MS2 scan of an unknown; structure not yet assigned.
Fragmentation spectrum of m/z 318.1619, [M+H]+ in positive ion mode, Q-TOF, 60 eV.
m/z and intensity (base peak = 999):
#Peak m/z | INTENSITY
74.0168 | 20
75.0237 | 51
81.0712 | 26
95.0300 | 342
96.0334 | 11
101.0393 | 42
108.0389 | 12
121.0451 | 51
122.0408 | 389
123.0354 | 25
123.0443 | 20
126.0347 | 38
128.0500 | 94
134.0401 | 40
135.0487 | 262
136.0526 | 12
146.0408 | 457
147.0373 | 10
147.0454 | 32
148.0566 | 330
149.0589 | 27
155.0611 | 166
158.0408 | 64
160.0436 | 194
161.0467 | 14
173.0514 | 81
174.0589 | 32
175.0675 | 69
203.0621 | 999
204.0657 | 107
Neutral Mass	317.1540
Precursor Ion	C17H21FN3O2+
Fragments	203.0621 C11H8FN2O+, 146.0408 C9H5FN+, 95.0300 C6H4F+
Formula	C17H20FN3O2
Rdbe	9
Groups	amide, benzene ring, pyrazole, aryl fluoride
Smiles	N(C(=O)c1nn(-c2ccc(F)cc2)cc1C)C1(C)CCOCC1
